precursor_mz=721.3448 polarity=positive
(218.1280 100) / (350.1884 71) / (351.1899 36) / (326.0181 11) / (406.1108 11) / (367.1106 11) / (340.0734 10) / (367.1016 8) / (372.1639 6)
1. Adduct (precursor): [2M+Na]+
2. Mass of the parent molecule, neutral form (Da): 349.1790
3. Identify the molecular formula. C21H23N3O2
4. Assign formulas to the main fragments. 218.1280 C12H16N3O+
5. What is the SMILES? Cc1ccc(CC(=O)Nc2c(C)cccc2-c2nc(C(C)C)no2)cc1
6. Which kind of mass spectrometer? Bruker timsTOF Pro 2
7. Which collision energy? 40 eV
8. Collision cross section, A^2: 252.6
